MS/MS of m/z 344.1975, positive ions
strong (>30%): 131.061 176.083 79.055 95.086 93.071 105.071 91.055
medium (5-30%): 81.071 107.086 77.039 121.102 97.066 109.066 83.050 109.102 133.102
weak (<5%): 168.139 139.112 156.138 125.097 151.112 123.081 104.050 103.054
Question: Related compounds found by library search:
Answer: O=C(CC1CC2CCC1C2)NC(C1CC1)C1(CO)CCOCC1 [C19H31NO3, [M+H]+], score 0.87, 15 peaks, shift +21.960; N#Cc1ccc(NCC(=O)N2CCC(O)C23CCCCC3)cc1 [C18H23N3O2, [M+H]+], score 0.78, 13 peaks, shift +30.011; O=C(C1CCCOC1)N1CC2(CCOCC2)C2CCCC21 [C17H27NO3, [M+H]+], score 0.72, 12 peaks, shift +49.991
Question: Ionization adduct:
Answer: [M+H]+
Question: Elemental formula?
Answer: C19H25N3O3
Question: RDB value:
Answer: 9
Question: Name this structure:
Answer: 2-[(4-cyanophenyl)amino]-N-{cyclopropyl[4-(hydroxymethyl)oxan-4-yl]methyl}acetamide
Question: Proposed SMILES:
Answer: N#Cc1ccc(NCC(=O)NC(C2CC2)C2(CO)CCOCC2)cc1
Question: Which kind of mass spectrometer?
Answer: Bruker timsTOF Pro 2
Question: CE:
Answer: 40 eV
Question: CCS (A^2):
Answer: 188.7
